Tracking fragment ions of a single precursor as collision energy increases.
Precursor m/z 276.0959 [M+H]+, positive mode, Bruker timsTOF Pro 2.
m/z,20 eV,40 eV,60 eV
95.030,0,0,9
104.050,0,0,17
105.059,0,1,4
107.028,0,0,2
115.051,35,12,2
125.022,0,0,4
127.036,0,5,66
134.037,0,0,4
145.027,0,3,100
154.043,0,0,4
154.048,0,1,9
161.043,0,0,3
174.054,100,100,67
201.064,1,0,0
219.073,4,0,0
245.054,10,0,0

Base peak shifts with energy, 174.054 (C8H7F3N+) first, then 145.027 (C7H4F3+) at the top of the ramp.
Fragment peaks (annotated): 174.054 C8H7F3N+, 145.027 C7H4F3+, 115.051 C4H7N2O2+. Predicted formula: C11H12F3N3O2. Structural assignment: CNC(=O)NC(=O)CNc1cccc(C(F)(F)F)c1. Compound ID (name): 3-methyl-1-(2-{[3-(trifluoromethyl)phenyl]amino}acetyl)urea.
